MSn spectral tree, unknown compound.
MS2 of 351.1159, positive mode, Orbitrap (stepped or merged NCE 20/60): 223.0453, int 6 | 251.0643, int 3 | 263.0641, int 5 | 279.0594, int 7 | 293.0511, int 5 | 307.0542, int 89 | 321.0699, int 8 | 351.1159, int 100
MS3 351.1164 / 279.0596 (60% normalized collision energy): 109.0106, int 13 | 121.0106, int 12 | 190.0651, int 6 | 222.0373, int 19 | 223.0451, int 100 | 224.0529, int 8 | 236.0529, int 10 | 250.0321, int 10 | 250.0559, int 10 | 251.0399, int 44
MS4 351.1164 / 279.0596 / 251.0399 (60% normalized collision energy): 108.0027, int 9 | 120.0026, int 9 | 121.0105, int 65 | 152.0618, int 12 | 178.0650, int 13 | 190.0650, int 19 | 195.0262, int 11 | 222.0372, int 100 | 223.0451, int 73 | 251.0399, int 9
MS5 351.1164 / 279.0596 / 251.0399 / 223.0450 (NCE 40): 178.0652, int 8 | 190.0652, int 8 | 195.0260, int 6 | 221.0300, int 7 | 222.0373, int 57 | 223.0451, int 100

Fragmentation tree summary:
C20H19N2O2S+, minus C4H8O gives C16H11N2OS+, minus CH2N gives C15H9NOS+, minus CO gives C14H9NS+
adduct	[M+H]+
formula	C20H18N2O2S
class	Coumarins and derivatives
np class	Shikimates and Phenylpropanoids; Coumarins
smiles	CCN(CC)c1ccc2cc(-c3nc4ccccc4s3)c(=O)oc2c1
name	Coumarin 6
